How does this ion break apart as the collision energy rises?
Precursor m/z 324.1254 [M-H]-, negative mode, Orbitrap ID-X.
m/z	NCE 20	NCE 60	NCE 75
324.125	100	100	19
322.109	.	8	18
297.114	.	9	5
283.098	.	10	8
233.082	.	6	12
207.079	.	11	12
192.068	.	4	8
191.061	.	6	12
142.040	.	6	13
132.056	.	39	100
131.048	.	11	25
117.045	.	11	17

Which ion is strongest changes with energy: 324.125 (C20H14N5-) at the low end, 132.056 (C7H6N3-) at the high end.
For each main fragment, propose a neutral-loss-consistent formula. 207.079 C13H9N3-; 191.061 C13H7N2-; 132.056 C7H6N3-; 131.048 C7H5N3-; 117.045 C7H5N2-. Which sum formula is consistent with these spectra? C20H15N5. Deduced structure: c1cc(Nc2nc3ccccc3[nH]2)cc(-c2nc3ccccc3[nH]2)c1.
